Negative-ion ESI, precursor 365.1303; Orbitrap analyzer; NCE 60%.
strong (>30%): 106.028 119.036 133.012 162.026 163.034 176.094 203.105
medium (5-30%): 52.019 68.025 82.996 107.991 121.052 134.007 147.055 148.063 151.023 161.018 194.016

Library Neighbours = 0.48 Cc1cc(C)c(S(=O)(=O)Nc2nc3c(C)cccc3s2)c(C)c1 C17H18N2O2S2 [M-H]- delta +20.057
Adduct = [M-H]-
Formula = C17H18N8S
Fragments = 203.105 C9H11N6-, 176.094 C8H10N5-, 163.034 C8H7N2S-, 162.026 C8H6N2S-, 119.036 C5H3N4-
Rdbe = 13
Groups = tertiary amine; piperazine; thiophene; pyrazole
Name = 1-{[3-(THIOPHEN-2-YL)-1H-PYRAZOL-4-YL]METHYL}-4-{[1,2,4]TRIAZOLO[4,3-B]PYRIDAZIN-7-YL}PIPERAZINE
Smiles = n1cc(N2CCN(Cc3cn[nH]c3-c3cccs3)CC2)cc2nncn12
